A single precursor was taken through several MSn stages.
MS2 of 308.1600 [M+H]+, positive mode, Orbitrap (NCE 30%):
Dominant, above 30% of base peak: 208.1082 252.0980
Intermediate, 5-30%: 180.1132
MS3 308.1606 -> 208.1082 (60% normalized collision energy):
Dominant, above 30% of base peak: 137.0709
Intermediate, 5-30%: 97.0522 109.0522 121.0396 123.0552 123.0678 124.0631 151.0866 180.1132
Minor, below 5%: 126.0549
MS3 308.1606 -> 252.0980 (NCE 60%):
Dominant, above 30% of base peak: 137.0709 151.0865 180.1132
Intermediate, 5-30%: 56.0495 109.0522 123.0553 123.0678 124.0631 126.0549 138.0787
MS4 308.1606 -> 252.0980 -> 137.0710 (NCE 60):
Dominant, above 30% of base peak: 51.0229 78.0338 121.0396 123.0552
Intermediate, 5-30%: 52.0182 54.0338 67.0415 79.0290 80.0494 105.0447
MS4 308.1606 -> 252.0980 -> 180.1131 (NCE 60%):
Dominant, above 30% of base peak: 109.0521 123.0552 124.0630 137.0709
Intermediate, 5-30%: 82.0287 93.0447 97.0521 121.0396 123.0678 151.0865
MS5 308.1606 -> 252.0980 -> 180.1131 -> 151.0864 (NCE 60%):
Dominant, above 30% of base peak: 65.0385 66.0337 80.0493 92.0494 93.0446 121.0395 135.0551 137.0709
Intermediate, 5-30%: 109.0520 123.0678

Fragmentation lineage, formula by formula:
C15H22N3O4+ -(C5H8O2)-> C10H14N3O2+
C15H22N3O4+ -(C4H8)-> C11H14N3O4+ -(C4H5NO3)-> C7H9N2O+
C15H22N3O4+ -(C4H8)-> C11H14N3O4+ -(C2O3)-> C9H14N3O+ -(CH3N)-> C8H11N2O+
Best-fit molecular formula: C15H21N3O4. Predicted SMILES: COc1cc(N2CCN(C(=O)OC(C)(C)C)CC2=O)ccn1. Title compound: Tert-butyl 4-(2-methoxypyridin-4-yl)-3-oxopiperazine-1-carboxylate.
